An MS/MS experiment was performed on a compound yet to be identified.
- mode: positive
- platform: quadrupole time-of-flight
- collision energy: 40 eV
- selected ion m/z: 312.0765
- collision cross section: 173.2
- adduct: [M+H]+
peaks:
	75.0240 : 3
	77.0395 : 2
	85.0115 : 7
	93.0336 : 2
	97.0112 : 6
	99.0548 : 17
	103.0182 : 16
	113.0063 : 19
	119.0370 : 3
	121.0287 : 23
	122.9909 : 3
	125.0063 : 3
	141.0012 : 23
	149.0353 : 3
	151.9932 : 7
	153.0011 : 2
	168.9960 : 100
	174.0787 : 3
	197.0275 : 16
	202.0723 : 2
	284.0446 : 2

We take [M+H]+, so the intact neutral weighs 312.0765 - 1.0073 = 311.0692 Da.
Elemental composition C11H13N5O4S (+1.3 ppm, RDBE 8), picked from 61 formulas within 10 ppm.
The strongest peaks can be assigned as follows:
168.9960 C7H5O3S+, loss of C4H9N5O
141.0012 C6H5O2S+, loss of C5H9N5O2
121.0287 C7H5O2+, loss of C4H9N5O2S
113.0063 C5H5OS+, loss of C6H9N5O3
103.0182 C7H3O+, loss of C4H11N5O3S
So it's CCOC(=O)c1ccc(S(=O)(=O)Nc2nnn(C)n2)cc1, which fits C11H13N5O4S.
